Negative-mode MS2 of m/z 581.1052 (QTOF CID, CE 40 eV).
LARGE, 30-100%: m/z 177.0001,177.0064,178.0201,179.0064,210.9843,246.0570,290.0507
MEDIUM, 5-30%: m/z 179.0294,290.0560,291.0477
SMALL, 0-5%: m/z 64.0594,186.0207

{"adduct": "[2M-H]-", "formula": "C14H13NO4S", "smiles": "O=C(O)C1COCCN1C(=O)c1csc2ccccc12"}
